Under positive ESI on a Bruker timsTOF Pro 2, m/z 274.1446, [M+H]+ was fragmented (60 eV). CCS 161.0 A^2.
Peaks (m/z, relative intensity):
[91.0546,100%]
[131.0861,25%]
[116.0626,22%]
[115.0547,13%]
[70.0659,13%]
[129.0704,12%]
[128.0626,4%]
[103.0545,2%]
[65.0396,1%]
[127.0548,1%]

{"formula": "C16H19NO3", "groups": "carboxylic acid, amide, benzene ring, pyrrolidine", "smiles": "O=C(O)C1CCCN1C(=O)C1CCc2ccccc2C1"}
